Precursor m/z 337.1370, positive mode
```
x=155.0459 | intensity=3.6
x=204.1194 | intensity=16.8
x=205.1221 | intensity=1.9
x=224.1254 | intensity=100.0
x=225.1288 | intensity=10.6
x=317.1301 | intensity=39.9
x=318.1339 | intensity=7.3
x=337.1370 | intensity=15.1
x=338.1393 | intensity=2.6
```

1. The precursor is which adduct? [M+H]+
2. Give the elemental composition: C17H18F2N2O3
3. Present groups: carboxylic acid, tertiary amine, benzene ring, piperidine, aryl fluoride
4. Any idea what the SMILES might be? O=C(O)c1coc(CN2CCC(C(F)c3ccccc3F)CC2)n1
5. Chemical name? 2-({4-[fluoro(2-fluorophenyl)methyl]piperidin-1-yl}methyl)-1,3-oxazole-4-carboxylic acid
6. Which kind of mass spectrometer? Bruker timsTOF Pro 2
7. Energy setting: 20 eV
8. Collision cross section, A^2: 180.5
